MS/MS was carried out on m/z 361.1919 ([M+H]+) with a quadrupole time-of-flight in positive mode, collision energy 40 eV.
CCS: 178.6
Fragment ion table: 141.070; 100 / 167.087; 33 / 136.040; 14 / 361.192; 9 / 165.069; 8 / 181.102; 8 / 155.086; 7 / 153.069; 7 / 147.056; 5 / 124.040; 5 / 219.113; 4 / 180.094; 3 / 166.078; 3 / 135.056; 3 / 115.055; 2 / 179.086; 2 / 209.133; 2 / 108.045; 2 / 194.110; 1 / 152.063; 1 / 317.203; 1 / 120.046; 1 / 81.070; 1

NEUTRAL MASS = 360.1838
FORMULA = C23H24N2O2
RDBE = 13
GROUPS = carboxylic acid; tertiary amine; benzene ring; pyridine; pyrrolidine
NAME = 2-({2-methyl-2-[(naphthalen-1-yl)methyl]pyrrolidin-1-yl}methyl)pyridine-3-carboxylic acid
SMILES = CC1(Cc2cccc3ccccc23)CCCN1Cc1ncccc1C(=O)O
